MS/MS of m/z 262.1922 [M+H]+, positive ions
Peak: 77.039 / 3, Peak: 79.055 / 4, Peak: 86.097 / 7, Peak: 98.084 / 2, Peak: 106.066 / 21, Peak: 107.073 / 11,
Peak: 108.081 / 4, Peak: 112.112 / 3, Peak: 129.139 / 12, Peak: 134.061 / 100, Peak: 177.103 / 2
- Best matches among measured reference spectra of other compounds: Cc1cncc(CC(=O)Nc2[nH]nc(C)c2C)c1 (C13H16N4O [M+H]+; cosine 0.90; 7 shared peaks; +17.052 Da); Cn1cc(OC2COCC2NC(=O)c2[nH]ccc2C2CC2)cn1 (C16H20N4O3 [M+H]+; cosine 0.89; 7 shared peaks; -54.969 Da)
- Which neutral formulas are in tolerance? C15H23N3O (+3.1 ppm), C14H28ClNO (-3.9 ppm), C12H27N3OS (-9.8 ppm); 6 CHNOPSFCl formulas within 10 ppm
- What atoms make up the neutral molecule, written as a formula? C15H23N3O
- Fragmentation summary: 134.061 C8H8NO+; 129.139 C7H17N2+; 107.073 C7H9N+; 106.066 C7H8N+; 86.097 C5H12N+
- What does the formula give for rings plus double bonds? 6
- Substructures: amide, tertiary amine, pyridine, piperazine
- Top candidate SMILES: CCC1CN(C)CCN1C(=O)Cc1ccc(C)nc1
- What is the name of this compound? 1-(2-ethyl-4-methylpiperazin-1-yl)-2-(6-methylpyridin-3-yl)ethan-1-one
- Which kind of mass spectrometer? Bruker timsTOF Pro 2
- CE: 40 eV
- Collision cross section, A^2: 169.0
